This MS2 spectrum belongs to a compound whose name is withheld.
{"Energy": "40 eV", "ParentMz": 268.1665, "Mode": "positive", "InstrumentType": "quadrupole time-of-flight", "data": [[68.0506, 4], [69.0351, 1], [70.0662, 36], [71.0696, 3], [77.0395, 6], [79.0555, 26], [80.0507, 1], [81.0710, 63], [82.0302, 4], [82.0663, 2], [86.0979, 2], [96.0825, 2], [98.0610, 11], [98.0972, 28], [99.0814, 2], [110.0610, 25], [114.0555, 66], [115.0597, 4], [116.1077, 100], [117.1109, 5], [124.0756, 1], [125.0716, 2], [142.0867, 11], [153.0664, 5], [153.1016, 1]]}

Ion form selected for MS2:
[M+H]+
State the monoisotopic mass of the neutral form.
267.1583
Formula, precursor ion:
C13H22N3O3+
Annotated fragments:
116.1077 C6H14NO+, 114.0555 C5H8NO2+, 110.0610 C6H8NO+, 98.0972 C6H12N+, 98.0610 C5H8NO+, 81.0710 C6H9+, 79.0555 C6H7+, 70.0662 C4H8N+
Peak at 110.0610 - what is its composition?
C6H8NO+
Neutral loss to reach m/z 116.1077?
C7H8N2O2
Diagnostic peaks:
70.0662 = pyrrolinium (proline/pyrrolidine immonium)
Formula:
C13H21N3O3
Hydrogen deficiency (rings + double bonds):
5
Groups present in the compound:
alcohol; urea; pyrrolidine
Give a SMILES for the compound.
Cc1cc(CCNC(=O)N2CCCC2CCO)on1
What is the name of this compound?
2-(2-hydroxyethyl)-N-[2-(3-methyl-1,2-oxazol-5-yl)ethyl]pyrrolidine-1-carboxamide
